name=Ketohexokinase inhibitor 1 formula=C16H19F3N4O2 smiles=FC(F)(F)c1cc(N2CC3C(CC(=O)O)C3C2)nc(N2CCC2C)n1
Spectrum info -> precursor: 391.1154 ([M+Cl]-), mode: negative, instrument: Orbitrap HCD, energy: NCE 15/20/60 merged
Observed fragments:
DOMINANT [> 30 %]: 355.1368 | INTERMEDIATE [5–30 %]: 177.0389 | MINOR [≤ 5 %]: 67.0549 / 391.1149 / 231.0853 / 353.1233
